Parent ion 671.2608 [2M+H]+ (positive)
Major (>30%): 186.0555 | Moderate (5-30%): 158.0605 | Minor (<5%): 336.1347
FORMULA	C19H17N3O3
FRAGMENTS	186.0555 C11H8NO2+, 158.0605 C10H8NO+
SMILES	C(C(=O)Nc1cccc(C(=O)NC)c1)n1ccc2ccccc2c1=O
INSTRUMENT	Bruker timsTOF Pro 2
COLLISION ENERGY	40 eV
CCS	246.9
